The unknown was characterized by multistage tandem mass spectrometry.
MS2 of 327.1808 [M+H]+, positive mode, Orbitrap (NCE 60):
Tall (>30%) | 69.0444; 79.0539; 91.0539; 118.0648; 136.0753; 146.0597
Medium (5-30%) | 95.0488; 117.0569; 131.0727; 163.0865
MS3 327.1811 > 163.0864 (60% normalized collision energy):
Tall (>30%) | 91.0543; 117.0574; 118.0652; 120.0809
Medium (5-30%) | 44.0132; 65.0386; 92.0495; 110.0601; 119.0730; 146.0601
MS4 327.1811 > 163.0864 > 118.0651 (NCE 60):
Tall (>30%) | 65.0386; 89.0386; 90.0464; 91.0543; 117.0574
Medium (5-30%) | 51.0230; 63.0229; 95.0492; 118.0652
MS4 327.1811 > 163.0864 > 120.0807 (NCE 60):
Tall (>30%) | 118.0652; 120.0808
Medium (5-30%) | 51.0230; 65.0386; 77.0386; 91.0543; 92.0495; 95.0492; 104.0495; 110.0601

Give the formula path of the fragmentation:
C18H23N4O2+ -(C9H12N2O)-> C9H11N2O+ -(CH3NO)-> C8H8N+
C18H23N4O2+ -(C9H12N2O)-> C9H11N2O+ -(CHNO)-> C8H10N+
1. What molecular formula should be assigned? C18H22N4O2
2. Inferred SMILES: O=C(NC1CC(Cn2cccn2)CC1O)c1ccnc2c1CCC2
